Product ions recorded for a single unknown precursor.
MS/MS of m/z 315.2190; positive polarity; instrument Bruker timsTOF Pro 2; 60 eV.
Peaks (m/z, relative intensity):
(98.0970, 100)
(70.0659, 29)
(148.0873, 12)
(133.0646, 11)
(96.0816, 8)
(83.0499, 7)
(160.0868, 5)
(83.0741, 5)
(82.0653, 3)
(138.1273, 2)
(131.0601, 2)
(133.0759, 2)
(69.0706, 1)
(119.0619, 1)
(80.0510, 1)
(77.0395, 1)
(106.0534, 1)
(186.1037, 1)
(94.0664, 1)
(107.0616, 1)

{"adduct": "[M+H]+", "fragments": "148.0873 C8H10N3+, 98.0970 C6H12N+, 70.0659 C4H8N+", "formula": "C18H26N4O", "rdbe": "8", "smiles": "C1OCCC1CN1CCC(Nc2nc3ccccc3n2C)CC1", "name": "1-methyl-N-{1-[(oxolan-3-yl)methyl]piperidin-4-yl}-1H-1,3-benzodiazol-2-amine"}
